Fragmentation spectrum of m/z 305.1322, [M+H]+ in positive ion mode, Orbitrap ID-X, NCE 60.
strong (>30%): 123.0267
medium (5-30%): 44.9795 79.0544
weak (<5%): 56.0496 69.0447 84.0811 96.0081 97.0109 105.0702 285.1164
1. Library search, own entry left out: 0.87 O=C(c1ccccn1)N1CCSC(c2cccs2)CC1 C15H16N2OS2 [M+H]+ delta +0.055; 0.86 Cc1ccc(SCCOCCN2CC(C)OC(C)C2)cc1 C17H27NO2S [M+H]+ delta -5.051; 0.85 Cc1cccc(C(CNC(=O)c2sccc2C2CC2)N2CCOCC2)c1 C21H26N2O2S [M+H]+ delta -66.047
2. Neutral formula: C16H20N2O2S
3. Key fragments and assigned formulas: 123.0267 C7H7S+, 105.0702 C8H9+, 97.0109 C5H5S+, 79.0544 C6H7+
4. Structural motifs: alcohol, urea, benzene ring, thiophene
5. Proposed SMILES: O=C(NCCc1ccccc1)NCCC(O)c1ccsc1
